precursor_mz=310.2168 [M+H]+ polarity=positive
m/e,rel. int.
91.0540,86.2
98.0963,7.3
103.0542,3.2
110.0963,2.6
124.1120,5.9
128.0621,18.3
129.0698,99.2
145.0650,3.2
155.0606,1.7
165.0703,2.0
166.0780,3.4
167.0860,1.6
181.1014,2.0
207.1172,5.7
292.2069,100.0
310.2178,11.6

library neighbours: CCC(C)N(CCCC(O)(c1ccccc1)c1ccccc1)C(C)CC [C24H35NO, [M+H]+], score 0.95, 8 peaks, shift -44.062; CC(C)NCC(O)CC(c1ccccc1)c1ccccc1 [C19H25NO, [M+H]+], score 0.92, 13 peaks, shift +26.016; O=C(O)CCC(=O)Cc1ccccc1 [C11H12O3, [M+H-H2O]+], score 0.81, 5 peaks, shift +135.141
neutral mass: 309.2093
formula: C21H27NO
fragments: 292.2069 C21H26N+, 207.1172 C16H15+, 166.0780 C13H10+, 129.0698 C10H9+, 128.0621 C10H8+, 124.1120 C8H14N+, 98.0963 C6H12N+, 91.0540 C7H7+
class: Benzenoids > Benzene and substituted derivatives > Diphenylmethanes
smiles: OC(CCCN1CCCCC1)(c1ccccc1)c1ccccc1
name: Diphenidol
instrument: Orbitrap ID-X
collision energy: merged NCE 20/30/60
